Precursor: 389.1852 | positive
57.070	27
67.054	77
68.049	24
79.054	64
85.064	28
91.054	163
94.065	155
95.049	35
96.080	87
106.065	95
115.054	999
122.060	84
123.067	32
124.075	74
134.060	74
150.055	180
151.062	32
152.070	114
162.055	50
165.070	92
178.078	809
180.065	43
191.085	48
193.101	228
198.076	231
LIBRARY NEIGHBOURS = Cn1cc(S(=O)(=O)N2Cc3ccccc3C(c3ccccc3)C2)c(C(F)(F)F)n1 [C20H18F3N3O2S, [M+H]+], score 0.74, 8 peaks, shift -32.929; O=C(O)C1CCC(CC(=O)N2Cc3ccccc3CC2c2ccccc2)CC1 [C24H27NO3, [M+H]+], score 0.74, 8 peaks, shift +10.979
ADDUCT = [M+H]+
NEUTRAL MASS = 388.1787
FORMULA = C24H24N2O3
FRAGMENTS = 193.101 C15H13+, 178.078 C14H10+, 152.070 C8H10NO2+, 150.055 C8H8NO2+, 115.054 C9H7+, 106.065 C7H8N+, 94.065 C6H8N+, 91.054 C7H7+
DIAGNOSTIC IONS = 91.054 = benzyl/tropylium
GROUPS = amide, benzene ring
SMILES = O=C(c1coc(C2CCOCC2)n1)N1Cc2ccccc2C(c2ccccc2)C1
INSTRUMENT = Orbitrap ID-X
COLLISION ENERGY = NCE 60%
